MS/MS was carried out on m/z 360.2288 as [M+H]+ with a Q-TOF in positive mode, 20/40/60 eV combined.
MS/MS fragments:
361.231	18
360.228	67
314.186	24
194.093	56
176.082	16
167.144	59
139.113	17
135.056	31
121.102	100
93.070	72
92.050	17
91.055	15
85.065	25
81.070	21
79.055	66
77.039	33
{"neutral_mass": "359.2209", "precursor_ion": "C20H30N3O3+", "formula": "C20H29N3O3", "rdbe": "8", "groups": "amide, pyridine", "smiles": "CCOC1CC(N(C)C(=O)c2cc(C)c(C(N)=O)cn2)C12CCCCC2"}
